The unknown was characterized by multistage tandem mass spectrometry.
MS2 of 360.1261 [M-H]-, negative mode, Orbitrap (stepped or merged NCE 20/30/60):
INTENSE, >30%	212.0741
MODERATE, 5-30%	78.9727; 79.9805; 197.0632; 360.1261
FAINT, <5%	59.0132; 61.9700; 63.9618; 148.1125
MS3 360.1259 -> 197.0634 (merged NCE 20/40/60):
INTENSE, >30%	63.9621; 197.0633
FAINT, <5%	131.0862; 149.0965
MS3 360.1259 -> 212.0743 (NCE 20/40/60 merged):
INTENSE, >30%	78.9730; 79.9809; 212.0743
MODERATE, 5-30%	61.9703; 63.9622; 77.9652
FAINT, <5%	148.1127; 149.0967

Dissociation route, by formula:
C19H22NO4S- -(C9H9NO2)-> C10H13O2S-
C19H22NO4S- -(C9H8O2)-> C10H14NO2S-
Question: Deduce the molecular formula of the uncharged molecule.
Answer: C19H23NO4S
Question: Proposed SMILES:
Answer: CCc1ccc(CC)c(S(=O)(=O)NC(CC(=O)O)c2ccccc2)c1
